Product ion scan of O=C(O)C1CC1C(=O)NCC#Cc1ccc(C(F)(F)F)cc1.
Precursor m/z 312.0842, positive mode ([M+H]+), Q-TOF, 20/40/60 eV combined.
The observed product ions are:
strong (>30%): 294.074 [C15H11F3NO2+] 159.042 312.084 [C15H13F3NO3+] 183.042 [C10H6F3+]
medium (5-30%): 109.045 [C7H6F+] 266.079 [C14H11F3NO+] 108.045 [C6H6NO+] 80.050 [C5H6N+] 178.047
